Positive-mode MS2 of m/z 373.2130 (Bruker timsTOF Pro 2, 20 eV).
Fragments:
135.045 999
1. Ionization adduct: [M+H]+
2. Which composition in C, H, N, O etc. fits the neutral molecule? C21H28N2O4
3. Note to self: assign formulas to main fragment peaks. 135.045 C8H7O2+
4. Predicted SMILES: CN1CCC(C(=O)N(Cc2ccc3c(c2)OCO3)C2CCCCC2)CC1=O
